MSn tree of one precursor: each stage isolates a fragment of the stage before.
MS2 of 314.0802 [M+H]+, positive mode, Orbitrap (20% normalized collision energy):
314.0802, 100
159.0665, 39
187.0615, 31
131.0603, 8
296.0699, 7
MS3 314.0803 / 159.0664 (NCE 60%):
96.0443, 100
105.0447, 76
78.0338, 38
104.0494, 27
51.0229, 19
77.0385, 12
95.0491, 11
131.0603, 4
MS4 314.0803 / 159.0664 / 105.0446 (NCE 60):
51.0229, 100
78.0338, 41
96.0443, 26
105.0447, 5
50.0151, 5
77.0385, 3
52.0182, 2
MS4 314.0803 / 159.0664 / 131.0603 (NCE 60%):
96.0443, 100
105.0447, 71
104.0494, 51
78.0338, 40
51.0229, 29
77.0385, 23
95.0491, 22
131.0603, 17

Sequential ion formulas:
C15H13ClN5O+, minus C7H6ClNO gives C8H7N4+, minus C2H2N2 gives C6H5N2+
C15H13ClN5O+, minus C7H6ClNO gives C8H7N4+, minus N2 gives C8H7N2+
{"formula": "C15H12ClN5O", "smiles": "O=C(Cc1nc(-c2ccccn2)n[nH]1)Nc1ccc(Cl)cc1"}
